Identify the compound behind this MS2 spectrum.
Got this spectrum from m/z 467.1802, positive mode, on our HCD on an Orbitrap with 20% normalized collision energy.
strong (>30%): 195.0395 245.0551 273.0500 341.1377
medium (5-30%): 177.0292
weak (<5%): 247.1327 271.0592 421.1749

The [M+H]+ assignment implies a neutral mass of 467.1802 - 1.0073 = 466.1729 Da.
Got 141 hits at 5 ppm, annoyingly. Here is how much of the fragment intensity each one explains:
C19H27N6O6P -0.1 ppm, 100%
C20H27ClN6O5 -0.5 ppm, 100%
C25H26N2O7 -2.3 ppm, 100%
Fragment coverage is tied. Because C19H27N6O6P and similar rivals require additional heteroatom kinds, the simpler C25H26N2O7 is chosen (-2.3 ppm; RDBE 14).
Peak-by-peak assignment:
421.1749 C24H25N2O5+, loss of CH2O2
341.1377 C20H21O5+, loss of C5H6N2O2
273.0500 C13H9N2O5+, loss of C12H18O2
245.0551 C12H9N2O4+, loss of C13H18O3
195.0395 C8H7N2O4+, loss of C17H20O3
177.0292 C8H5N2O3+, loss of C17H22O4
Everything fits c1cc(C2C(C(=O)c3ccco3)=C(O)C(=O)N2c2cc(C)on2)cc(OC)c1OCCC(C)C, a C25H26N2O7 molecule.
